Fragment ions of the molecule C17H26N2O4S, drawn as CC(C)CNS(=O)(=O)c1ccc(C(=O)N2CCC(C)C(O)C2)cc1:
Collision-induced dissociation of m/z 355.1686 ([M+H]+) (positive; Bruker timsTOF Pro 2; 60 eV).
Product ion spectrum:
mz,intensity,formula
75.0235,69,C6H3+
76.0311,122,C6H4+
77.0389,190,C6H5+
92.0501,419,C6H6N+
93.0345,252,C6H5O+
104.0260,62,C7H4O+
104.0502,67,C7H6N+
105.0341,196,C7H5O+
105.0581,451,C7H7N+
120.0450,883,C7H6NO+
121.0288,527,
139.9932,370,C6H4O2S+
169.0197,146,C7H7NO2S+
176.1077,999,C11H14NO+
184.0081,138,C7H6NO3S+
240.0695,80,C11H14NO3S+
CCS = 191.3
